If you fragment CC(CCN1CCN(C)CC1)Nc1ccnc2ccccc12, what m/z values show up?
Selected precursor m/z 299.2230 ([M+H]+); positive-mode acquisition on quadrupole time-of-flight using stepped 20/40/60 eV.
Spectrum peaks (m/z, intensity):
M/Z	rel_int
299.2233	100
199.1231	9
157.0766	12
156.0703	4
155.1548	10
145.0766	4
130.0657	24
127.1238	4
113.1081	26
98.0842	7
70.0662	19
